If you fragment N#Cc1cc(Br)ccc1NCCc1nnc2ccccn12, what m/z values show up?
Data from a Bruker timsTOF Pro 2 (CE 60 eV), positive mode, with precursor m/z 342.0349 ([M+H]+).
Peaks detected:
208.9708: 221 <C8H6BrN2+>
146.0720: 228 <C8H8N3+>
134.0715: 254 <C7H8N3+>
133.0641: 247 <C7H7N3+>
130.0529: 494 <C8H6N2+>
94.0529: 691
93.0451: 999
CCS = 168.0
